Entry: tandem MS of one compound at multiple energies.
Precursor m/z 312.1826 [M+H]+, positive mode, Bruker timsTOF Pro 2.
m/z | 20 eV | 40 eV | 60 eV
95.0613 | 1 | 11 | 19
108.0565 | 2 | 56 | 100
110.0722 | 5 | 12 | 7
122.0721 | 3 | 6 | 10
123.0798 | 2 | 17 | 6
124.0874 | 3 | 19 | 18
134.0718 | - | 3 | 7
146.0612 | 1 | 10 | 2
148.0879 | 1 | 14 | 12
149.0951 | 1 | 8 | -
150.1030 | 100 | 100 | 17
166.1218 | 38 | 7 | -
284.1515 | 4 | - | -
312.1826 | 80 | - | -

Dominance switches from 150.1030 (C8H12N3+) to 108.0565 (C5H6N3+) across the collision energy range.
Which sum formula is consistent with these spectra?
C17H21N5O
Predicted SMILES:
COc1cc(CNC2CCN(c3cnn(C)c3)C2)ccc1C#N
